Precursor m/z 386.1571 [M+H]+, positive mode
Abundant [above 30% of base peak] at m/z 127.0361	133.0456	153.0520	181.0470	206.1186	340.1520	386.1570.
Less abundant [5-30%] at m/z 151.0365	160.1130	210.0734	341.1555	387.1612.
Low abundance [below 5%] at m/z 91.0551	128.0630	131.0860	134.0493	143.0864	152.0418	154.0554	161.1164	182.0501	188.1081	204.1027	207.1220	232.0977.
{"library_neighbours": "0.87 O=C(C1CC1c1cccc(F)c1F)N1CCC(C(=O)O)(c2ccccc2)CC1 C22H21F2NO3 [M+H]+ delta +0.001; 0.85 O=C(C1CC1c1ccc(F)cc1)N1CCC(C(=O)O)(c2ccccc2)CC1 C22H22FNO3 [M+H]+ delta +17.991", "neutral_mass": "385.1489", "candidate_formulas": "C10H25ClN9O3P (-2.1 ppm), C22H21F2NO3 (+2.3 ppm), C15H24FN7S2 (-5.3 ppm); 93 CHNOPSFCl formulas within 10 ppm", "formula": "C22H21F2NO3", "fragments": "340.1520 C21H20F2NO+, 181.0470 C10H7F2O+, 153.0520 C9H7F2+", "groups": "carboxylic acid, amide, benzene ring, piperidine, aryl fluoride", "smiles": "O=C(C1CC1c1cc(F)ccc1F)N1CCC(C(=O)O)(c2ccccc2)CC1", "name": "1-[2-(2,5-difluorophenyl)cyclopropanecarbonyl]-4-phenylpiperidine-4-carboxylic acid", "instrument": "Bruker timsTOF Pro 2", "collision_energy": "stepped 20/40/60 eV", "ccs": "190.7"}
